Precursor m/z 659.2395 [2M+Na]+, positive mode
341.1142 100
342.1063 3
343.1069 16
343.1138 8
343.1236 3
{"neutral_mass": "318.1247", "formula": "C16H19ClN4O", "fragments": "341.1142 C16H19ClN4NaO+", "rdbe": "9", "instrument": "Bruker timsTOF Pro 2", "collision_energy": "20 eV", "ccs": "255.1"}
